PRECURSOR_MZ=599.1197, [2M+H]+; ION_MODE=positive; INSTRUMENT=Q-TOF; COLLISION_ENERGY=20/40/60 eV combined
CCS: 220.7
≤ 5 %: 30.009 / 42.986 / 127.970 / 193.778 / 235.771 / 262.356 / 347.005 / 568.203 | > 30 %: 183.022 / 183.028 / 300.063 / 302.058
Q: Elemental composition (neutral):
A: C13H14ClNO5
Q: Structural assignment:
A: CN(CC(=O)O)C(=O)Cc1cc(Cl)c2c(c1)OCCO2
